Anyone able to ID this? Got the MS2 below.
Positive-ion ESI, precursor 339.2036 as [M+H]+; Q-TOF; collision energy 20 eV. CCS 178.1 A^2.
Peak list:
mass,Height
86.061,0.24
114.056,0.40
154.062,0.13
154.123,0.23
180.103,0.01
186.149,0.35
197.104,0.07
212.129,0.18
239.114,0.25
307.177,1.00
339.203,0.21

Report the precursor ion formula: C16H27N4O4+
Identify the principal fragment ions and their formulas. 307.177 C15H23N4O3+, 186.149 C10H20NO2+, 114.056 C5H8NO2+
Note: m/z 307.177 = C15H23N4O3+
Top-ranked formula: C16H26N4O4
How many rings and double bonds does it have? 6
Which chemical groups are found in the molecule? methoxy; urea; morpholine; pyrazole
Which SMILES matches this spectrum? COc1nn(C)cc1NC(=O)N1CCOCC1C1CCCC1OC
